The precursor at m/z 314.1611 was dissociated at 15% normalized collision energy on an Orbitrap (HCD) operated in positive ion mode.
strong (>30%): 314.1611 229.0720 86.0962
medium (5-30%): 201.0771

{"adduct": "[M+H]+", "formula": "C16H19N5O2", "smiles": "Cc1nc(-c2ncccn2)[nH]c(=O)c1CC(=O)N1CCC(C)C1"}
